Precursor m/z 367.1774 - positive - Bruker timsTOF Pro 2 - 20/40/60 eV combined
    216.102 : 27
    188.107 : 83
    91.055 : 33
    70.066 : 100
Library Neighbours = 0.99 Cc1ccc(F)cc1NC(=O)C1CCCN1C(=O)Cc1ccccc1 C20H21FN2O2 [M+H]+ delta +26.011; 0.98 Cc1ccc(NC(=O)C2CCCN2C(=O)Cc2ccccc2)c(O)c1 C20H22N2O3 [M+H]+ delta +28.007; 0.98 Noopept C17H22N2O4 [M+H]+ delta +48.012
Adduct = [M+H]+
Neutral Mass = 366.1692
Formula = C20H22N4O3
Fragments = 216.102 C13H14NO2+; 188.107 C12H14NO+; 91.055 C7H7+; 70.066 C4H8N+
Diagnostic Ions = 91.055 = benzyl/tropylium, 70.066 = pyrrolinium (proline/pyrrolidine immonium)
Smiles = C(C(=O)N1CCCC1C(=O)Nc1cccc(NC(N)=O)c1)c1ccccc1
Name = N-[3-(carbamoylamino)phenyl]-1-(2-phenylacetyl)pyrrolidine-2-carboxamide
